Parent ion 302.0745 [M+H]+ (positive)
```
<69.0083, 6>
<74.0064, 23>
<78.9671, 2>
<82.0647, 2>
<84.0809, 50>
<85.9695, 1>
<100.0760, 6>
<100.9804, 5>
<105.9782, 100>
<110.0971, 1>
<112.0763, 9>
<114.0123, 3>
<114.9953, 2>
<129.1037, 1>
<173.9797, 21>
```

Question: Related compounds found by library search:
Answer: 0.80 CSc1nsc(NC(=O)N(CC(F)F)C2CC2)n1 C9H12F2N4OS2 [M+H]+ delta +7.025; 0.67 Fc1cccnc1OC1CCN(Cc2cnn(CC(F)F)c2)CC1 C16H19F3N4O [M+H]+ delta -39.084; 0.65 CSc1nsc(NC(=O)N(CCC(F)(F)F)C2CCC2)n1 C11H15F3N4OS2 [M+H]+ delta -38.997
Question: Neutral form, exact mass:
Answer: 301.0667
Question: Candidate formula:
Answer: C10H15N5O2S2
Question: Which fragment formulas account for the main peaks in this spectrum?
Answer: 173.9797 C4H4N3OS2+; 112.0763 C6H10NO+; 84.0809 C5H10N+
Question: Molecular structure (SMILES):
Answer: CSc1nsc(NC(=O)N2CCCC(C(N)=O)C2)n1
Question: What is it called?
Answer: N1-[3-(methylsulfanyl)-1,2,4-thiadiazol-5-yl]piperidine-1,3-dicarboxamide
Question: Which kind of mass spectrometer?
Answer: Bruker timsTOF Pro 2
Question: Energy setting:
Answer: 60 eV
Question: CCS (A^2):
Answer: 164.9
